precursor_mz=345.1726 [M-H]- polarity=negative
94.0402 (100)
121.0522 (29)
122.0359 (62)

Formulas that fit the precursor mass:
C21H22N4O (+1.5 ppm), C9H25F2N8O2P (-2.1 ppm), C12H25F3N4O4 (-8.4 ppm); 45 CHNOPSFCl formulas within 10 ppm
Anyone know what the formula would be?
C21H22N4O
Any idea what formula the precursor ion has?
C21H21N4O-
Detected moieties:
amide; benzene ring
Structural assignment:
O=C(CCc1nnc[nH]1)N1CCc2ccccc2C1Cc1ccccc1
Putative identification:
1-(1-benzyl-1,2,3,4-tetrahydroisoquinolin-2-yl)-3-(4H-1,2,4-triazol-3-yl)propan-1-one
Which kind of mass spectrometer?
Bruker timsTOF Pro 2
Collision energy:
60 eV
Collision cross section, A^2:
202.6
